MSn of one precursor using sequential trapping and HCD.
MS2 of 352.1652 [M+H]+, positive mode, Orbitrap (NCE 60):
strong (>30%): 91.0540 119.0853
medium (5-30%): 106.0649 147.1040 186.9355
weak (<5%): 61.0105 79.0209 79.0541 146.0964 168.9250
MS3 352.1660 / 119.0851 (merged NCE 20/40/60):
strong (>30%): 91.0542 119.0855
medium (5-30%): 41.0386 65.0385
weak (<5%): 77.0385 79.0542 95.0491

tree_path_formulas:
C20H22N3O3+, minus C11H11N3O3 gives C9H11+
Formula: C20H21N3O3
Smiles: O=C1NC(=O)C(Cc2ccc(NC(=O)C(C)(C)c3ccccc3)cc2)N1
